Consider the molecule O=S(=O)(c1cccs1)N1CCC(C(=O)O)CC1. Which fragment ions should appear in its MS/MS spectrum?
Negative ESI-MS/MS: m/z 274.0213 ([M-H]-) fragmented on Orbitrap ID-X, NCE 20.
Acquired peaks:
  m/z:64.9698 | i:2 | ann:HO2S-
  m/z:82.9959 | i:4 | ann:C4H3S-
  m/z:146.9575 | i:29 | ann:C4H3O2S2-
  m/z:161.9683 | i:14 | ann:C4H4NO2S2-
  m/z:230.0307 | i:100 | ann:C9H12NO2S2-
  m/z:274.0204 | i:90 | ann:C10H12NO4S2-
